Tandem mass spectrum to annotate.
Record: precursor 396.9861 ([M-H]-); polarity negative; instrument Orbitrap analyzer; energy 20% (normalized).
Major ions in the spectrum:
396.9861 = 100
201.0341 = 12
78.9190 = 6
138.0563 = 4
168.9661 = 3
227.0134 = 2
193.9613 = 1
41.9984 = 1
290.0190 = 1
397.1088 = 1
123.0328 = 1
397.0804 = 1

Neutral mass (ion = [M-H]-): 396.9861 + 1.0073 = 397.9934 Da.
Elemental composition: C15H15BrN2O4S, -0.5 ppm, RDBE 9.
Sub-formulas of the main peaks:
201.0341 C7H9N2O3S-, loss of C8H5BrO
168.9661 C7H6Br-, loss of C8H8N2O4S
78.9190 Br-, loss of C15H14N2O4S; bromide
These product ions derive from COc1ncc(C)cc1S(=O)(=O)NC(=O)Cc1ccc(Br)cc1, molecular formula C15H15BrN2O4S.
